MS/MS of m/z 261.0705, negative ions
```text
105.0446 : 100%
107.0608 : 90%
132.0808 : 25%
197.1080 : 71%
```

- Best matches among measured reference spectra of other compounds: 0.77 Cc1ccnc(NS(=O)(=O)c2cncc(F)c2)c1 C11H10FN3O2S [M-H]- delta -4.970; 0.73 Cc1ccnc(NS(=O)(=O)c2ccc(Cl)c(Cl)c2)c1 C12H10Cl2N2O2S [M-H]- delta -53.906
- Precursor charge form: [M-H]-
- Which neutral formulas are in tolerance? C13H14N2O2S (+0.7 ppm), C8H17F2O5P (-1.5 ppm), C10H15FN2O3S (-3.7 ppm); 32 CHNOPSFCl formulas within 10 ppm
- What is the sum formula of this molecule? C13H14N2O2S
- Any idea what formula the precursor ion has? C13H13N2O2S-
- Assigned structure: Cc1ccc(S(=O)(=O)Nc2cc(C)ccn2)cc1
- MS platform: Bruker timsTOF Pro 2
- Energy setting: 40 eV
- CCS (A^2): 233.1
